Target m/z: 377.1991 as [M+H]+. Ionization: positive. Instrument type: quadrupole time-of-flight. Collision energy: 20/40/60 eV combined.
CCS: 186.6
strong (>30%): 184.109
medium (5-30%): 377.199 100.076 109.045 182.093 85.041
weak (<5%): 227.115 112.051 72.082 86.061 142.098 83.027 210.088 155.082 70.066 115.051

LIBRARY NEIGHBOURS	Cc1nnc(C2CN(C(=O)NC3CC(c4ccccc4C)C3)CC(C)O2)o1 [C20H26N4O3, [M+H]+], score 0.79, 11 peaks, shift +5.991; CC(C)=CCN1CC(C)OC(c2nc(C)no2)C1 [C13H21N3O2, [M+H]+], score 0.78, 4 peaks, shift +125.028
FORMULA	C19H25FN4O3
FRAGMENTS	227.115 C9H15N4O3+, 112.051 C4H6N3O+, 109.045 C7H6F+, 100.076 C5H10NO+, 85.041 C3H5N2O+
SMILES	CCC(Cc1ccc(F)cc1)NC(=O)N1CC(C)OC(c2nnc(C)o2)C1
